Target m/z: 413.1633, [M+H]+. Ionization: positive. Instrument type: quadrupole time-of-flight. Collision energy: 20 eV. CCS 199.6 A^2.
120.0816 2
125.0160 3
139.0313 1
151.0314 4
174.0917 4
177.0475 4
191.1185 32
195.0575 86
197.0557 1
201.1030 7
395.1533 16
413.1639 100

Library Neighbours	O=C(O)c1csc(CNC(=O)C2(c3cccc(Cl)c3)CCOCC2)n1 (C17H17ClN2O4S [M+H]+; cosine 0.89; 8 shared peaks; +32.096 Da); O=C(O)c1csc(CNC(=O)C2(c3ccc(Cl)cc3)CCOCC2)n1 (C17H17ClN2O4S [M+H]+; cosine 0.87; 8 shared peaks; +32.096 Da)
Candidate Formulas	C23H25ClN2O3 (+1.6 ppm), C12H26FN8O3PS (-2.4 ppm), C12H23F2N8O4P (+3.0 ppm), C14H29F4N2O3PS (-3.0 ppm), C11H25FN10O2S2 (-6.6 ppm); 159 CHNOPSFCl formulas within 10 ppm
Formula	C23H25ClN2O3
Fragments	395.1533 C23H24ClN2O2+, 201.1030 C12H13N2O+, 195.0575 C11H12ClO+, 191.1185 C11H15N2O+, 177.0475 C11H10Cl+
Diagnostic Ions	125.0160 = chlorobenzyl
Groups	amide; lactam; benzene ring; aryl chloride
Smiles	c1ccc(Cl)c(C2(C(=O)NC3CCN(c4ccc(C)cc4)C3=O)CCOCC2)c1
